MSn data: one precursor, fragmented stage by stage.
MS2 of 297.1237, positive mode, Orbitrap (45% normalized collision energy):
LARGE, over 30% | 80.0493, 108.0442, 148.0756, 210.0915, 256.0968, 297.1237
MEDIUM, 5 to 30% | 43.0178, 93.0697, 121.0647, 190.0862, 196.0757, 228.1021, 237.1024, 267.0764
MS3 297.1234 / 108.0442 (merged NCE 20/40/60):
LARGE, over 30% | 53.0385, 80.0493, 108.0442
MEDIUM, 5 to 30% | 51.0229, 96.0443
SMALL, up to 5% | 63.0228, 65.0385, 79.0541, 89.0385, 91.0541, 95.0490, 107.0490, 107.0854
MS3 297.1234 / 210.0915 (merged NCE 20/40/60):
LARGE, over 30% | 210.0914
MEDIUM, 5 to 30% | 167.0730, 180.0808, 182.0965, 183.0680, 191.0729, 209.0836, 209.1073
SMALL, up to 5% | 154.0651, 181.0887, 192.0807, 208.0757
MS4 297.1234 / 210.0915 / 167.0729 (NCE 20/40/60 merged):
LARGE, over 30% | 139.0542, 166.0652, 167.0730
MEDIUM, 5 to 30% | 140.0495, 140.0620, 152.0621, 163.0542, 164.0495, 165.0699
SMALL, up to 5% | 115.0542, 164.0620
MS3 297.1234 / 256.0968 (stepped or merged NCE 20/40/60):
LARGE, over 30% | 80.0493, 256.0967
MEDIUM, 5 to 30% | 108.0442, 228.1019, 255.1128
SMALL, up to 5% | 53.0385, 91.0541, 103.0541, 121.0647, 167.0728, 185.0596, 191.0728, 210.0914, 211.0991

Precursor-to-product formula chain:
C17H17N2O3+, minus C11H11NO2 gives C6H6NO+
C17H17N2O3+, minus C2H3N gives C15H14NO3+
What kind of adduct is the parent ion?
[M+H]+
Molecular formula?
C17H16N2O3
Putative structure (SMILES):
Cc1noc(C)c1-c1cc(O)cc(C(O)c2cccnc2)c1
Assigned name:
OXFBD04
